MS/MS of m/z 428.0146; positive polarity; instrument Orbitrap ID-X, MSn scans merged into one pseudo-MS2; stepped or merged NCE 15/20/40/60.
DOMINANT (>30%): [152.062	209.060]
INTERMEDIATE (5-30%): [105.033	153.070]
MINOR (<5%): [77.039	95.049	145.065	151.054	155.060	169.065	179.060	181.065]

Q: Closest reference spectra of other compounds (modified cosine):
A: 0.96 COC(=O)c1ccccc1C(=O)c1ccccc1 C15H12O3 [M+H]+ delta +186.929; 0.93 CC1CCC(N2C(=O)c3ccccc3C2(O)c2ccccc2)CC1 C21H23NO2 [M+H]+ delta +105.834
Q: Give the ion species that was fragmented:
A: [M+H]+
Q: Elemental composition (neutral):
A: C20H14INO2
Q: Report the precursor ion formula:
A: C20H15INO2+
Q: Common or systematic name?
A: 3-hydroxy-2-(4-iodophenyl)-3-phenyl-1-isoindolinone
Q: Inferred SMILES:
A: O=C1c2ccccc2C(O)(c2ccccc2)N1c1ccc(I)cc1
